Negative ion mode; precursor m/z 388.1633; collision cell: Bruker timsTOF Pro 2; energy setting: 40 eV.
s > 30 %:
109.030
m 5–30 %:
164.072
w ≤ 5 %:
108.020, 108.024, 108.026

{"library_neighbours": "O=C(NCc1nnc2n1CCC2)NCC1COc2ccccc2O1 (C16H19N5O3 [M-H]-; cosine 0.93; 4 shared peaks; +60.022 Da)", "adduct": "[M+HCOO]-", "candidate_formulas": "C10H27ClN7O2P (-0.4 ppm), C16H29Cl2F2N (+1.7 ppm), C17H21N5O3 (+1.9 ppm), C17H21F4N3 (-6.0 ppm), C10H26N5O6P (+8.8 ppm); 42 CHNOPSFCl formulas within 10 ppm", "formula": "C17H21N5O3", "fragments": "164.072 C9H10NO2-, 109.030 C6H5O2-, 108.020 C4H2N3O-", "groups": "urea, benzene ring", "smiles": "O=C(NCc1nnc2n1CCCC2)NCC1COc2ccccc2O1"}
